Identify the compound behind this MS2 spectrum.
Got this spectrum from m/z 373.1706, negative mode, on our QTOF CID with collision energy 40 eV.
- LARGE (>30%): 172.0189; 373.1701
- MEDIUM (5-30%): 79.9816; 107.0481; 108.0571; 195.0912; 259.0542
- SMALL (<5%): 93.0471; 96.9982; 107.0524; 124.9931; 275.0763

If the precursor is [M-H]-, then M = 373.1706 + 1.0073 = 374.1779 Da.
Against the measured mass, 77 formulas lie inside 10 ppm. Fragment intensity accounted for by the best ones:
C11H28ClFN8OS -0.2 ppm, 85%
C10H28FN8O2PS +0.3 ppm, 98%
C19H26N4O2S +0.6 ppm, 98%
C16H27FN4O3S -2.4 ppm, 90%
Result: C19H26N4O2S (+0.6 ppm, RDBE 9). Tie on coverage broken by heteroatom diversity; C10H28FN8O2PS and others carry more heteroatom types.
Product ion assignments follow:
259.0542 C13H11N2O2S-, loss of C6H14N2
172.0189 C5H6N3O2S-, loss of C14H19N
93.0471 C5H5N2-, loss of C14H20N2O2S
79.9816 H2NO2S-, loss of C19H23N3
Correct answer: CC1CCCCN1Cc1ccccc1CNc1ncccc1S(N)(=O)=O with formula C19H26N4O2S
